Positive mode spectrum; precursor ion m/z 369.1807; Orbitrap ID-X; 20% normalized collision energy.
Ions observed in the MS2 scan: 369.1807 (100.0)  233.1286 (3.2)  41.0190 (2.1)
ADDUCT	[M+H]+
CANDIDATE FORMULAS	C13H25F5N2O4 (-0.1 ppm), C21H24N2O4 (-0.5 ppm), C17H28F3O3P (+1.7 ppm), C14H30ClN4O3P (-2.7 ppm); 35 CHNOPSFCl formulas within 5 ppm
FORMULA	C21H24N2O4
SMILES	COc1cc(NC(=O)COc2cccc(C)c2)ccc1N1CCCCC1=O
